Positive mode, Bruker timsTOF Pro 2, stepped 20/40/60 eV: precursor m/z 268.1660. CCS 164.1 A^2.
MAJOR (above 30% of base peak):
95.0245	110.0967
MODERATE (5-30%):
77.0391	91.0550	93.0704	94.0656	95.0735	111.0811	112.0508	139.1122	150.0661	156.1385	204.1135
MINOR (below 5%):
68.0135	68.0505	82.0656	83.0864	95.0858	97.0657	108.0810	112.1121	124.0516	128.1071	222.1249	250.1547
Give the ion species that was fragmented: [M+H]+. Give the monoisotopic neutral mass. 267.1583. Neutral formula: C13H21N3O3. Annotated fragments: 204.1135 C11H14N3O+, 111.0811 C7H11O+, 110.0967 C7H12N+, 95.0245 C4H3N2O+, 93.0704 C7H9+. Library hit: N-[(3-ethoxy-1-hydroxy-2,2-dimethylcyclobutyl)methyl]-1H-pyrazole-4-carboxamide. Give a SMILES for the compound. CCOC1CC(O)(CNC(=O)c2cn[nH]c2)C1(C)C.
